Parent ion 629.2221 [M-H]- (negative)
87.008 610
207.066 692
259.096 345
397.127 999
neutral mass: 630.2312
formula: C32H38O13
fragments: 397.127 C22H21O7-, 207.066 C11H11O4-, 87.008 C3H3O3-
class: Prenol lipids / Terpene glycosides
np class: Terpenoids; Monoterpenoids; Secoiridoid monoterpenoids
smiles: CC=C1C(OC2OC(CO)C(O)C(O)C2O)OC=C(C(=O)OCCc2ccc(O)cc2)C1CC(=O)OCCc1ccc(O)cc1
main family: Oleaceae
instrument: Orbitrap ID-X
collision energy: NCE 30%
